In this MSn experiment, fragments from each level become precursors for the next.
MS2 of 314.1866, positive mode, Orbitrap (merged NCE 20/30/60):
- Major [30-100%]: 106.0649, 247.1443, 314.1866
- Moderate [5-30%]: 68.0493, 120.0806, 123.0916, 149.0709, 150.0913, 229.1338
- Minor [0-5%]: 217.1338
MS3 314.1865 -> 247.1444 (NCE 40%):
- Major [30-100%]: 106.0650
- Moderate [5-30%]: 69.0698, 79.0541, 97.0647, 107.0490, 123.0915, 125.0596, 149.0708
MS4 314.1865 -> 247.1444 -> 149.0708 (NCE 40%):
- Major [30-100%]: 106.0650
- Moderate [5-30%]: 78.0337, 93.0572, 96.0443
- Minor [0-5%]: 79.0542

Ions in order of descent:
C18H24N3O2+ -(C4H5N)-> C14H19N2O2+ -(C6H10O)-> C8H9N2O+
PRECURSOR_TYPE: [M+H]+
What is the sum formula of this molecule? C18H23N3O2
Deduced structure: O=C(CC1(n2cccc2)CCOCC1)NCCc1ccccn1
Which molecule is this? EiM08-39196
